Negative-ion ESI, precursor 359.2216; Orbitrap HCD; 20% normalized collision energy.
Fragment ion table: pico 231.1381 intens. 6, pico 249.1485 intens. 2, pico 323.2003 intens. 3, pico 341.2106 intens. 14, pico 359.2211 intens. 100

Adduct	[M-H]-
Formula	C22H32O4
Smiles	CC#CCC(C)C(O)C=CC1C(O)CC2CC(=CCCCC(=O)O)CC21
Name	Iloprost
